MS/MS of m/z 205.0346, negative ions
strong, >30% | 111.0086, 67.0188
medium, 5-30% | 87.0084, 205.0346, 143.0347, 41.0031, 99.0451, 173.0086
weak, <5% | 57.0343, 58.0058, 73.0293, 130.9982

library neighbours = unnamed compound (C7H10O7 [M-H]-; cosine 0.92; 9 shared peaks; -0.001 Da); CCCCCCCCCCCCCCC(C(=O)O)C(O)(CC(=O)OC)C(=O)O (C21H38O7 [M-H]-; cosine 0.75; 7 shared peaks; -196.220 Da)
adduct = [M-H]-
formula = C7H10O7
precursor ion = C7H9O7-
fragments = 143.0347 C6H7O4-; 111.0086 C5H3O3-; 87.0084 C3H3O3-; 67.0188 C4H3O-; 41.0031 C2HO-
class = Tricarboxylic acids and derivatives
groups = carboxylic acid, ester, alcohol, methoxy
name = 3-Hydroxy-3-(methoxycarbonyl)pentanedioic acid
smiles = COC(=O)C(O)(CC(=O)O)CC(=O)O
instrument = Orbitrap ID-X, MSn scans merged into one pseudo-MS2
collision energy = stepped or merged NCE 15/20/40/60
